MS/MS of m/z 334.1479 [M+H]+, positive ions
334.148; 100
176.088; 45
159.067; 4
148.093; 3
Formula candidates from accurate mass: C10H25ClFN5O2S (+1.4 ppm), C16H17F2N5O (+1.5 ppm), C10H19N7O6 (+2.8 ppm), C8H21F2N7O3S (+3.5 ppm); 21 CHNOPSFCl formulas within 5 ppm. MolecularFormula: C16H17F2N5O. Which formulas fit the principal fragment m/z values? 159.067 C8H7N4+. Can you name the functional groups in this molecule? tertiary amine; pyridine; piperidine; imidazole. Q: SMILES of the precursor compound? FC(F)CN1CCC(c2nc(-c3ccn4cncc4c3)no2)CC1. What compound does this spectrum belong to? 1-(2,2-difluoroethyl)-4-(3-{imidazo[1,5-a]pyridin-7-yl}-1,2,4-oxadiazol-5-yl)piperidine. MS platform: Orbitrap ID-X. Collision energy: NCE 20.
